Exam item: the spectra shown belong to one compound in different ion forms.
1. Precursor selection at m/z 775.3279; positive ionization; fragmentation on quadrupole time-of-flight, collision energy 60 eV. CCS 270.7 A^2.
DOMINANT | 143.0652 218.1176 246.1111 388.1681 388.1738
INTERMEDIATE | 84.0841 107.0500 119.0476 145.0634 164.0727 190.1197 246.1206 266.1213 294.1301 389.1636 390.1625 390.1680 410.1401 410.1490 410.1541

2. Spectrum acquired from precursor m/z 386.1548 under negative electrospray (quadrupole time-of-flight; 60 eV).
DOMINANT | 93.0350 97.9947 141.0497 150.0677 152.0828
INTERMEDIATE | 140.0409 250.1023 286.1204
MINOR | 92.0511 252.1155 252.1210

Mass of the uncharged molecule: 387.1603 from 775.3279 as [2M+H]+, 387.1621 from 386.1548 as [M-H]-.
- Which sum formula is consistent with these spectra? C20H25N3O3S
- Peak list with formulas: from the [2M+H]+ precursor, 218.1176 C13H16NO2+, 143.0652 C6H11N2S+, 119.0476 C8H7O+, 107.0500 C7H7O+
- Resolved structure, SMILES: N(C(=O)C1CCN(C(=O)COc2ccccc2)CC1)c1nc(C(C)C)cs1
